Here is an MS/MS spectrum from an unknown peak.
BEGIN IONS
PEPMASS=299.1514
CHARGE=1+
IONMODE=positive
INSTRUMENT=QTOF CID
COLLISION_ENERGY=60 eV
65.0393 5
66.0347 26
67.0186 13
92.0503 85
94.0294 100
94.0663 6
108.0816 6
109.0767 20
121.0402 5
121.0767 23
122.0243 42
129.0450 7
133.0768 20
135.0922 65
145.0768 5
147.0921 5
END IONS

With [M+H]+ as the ion type, we get M = 299.1514 - 1.0073 = 298.1441.
Q: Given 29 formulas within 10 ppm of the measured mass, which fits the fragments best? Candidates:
C13H19FN4O3 0.0 ppm, 98%
C14H23N2O3P -1.7 ppm, 98%
C16H18N4O2 +3.8 ppm, 100%
C13H22N4O2S -7.5 ppm, 100%
Equal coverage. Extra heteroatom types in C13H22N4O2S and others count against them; C16H18N4O2 stands (+3.8 ppm, RDBE 10).
Formulas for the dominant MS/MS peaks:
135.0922 C8H11N2+, loss of C8H8N2O2
122.0243 C6H4NO2+, loss of C10H15N3
94.0294 C5H4NO+, loss of C11H15N3O
92.0503 C6H6N+, loss of C10H13N3O2
66.0347 C4H4N+, loss of C12H15N3O2
Annotated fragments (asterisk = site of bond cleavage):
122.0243 *C(=O)c1cc[nH]c(=O)c1
94.0294 *c1cc[nH]c(=O)c1
92.0503 *c1cc(C)ccn1
With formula C16H18N4O2, the structure that explains the spectrum is Cc1ccnc(N2CCN(C(=O)c3cc[nH]c(=O)c3)CC2)c1.
